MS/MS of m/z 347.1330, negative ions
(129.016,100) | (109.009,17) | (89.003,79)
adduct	[M-H]-
formula	C17H18F2N4O2
fragments	129.016 C6H3F2O-, 89.003 C6HO-
smiles	Cc1cc(N2CCC(NC(=O)c3c(O)cc(F)cc3F)CC2)ncn1
instrument	Bruker timsTOF Pro 2
collision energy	60 eV
ccs	185.1
